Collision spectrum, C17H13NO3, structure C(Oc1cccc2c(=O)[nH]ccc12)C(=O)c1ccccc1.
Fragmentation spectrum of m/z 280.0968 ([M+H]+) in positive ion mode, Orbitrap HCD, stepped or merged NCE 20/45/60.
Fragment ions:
M/Z	Intensity	Annotation
280.0972	100	C17H14NO3+
160.0395	76	C9H6NO2+
161.0473	56	C9H7NO2+
133.0522	37	C8H7NO+
132.0444	28	C8H6NO+
91.0540	15	C7H7+
104.0493	4
105.0334	3	C7H5O+
104.0706	3
57.0698	3
103.0540	2	C8H7+
